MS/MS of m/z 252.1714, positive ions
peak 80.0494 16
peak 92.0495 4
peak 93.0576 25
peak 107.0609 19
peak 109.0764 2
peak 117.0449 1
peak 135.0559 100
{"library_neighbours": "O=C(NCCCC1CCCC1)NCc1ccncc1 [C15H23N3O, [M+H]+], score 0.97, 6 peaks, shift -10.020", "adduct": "[M+H]+", "formula": "C13H21N3O2", "fragments": "135.0559 C7H7N2O+, 107.0609 C6H7N2+, 93.0576 C6H7N+", "rdbe": "5", "smiles": "CC(C)(C)C(O)CNC(=O)NCc1ccncc1", "instrument": "Bruker timsTOF Pro 2", "collision_energy": "40 eV", "ccs": "169.1"}
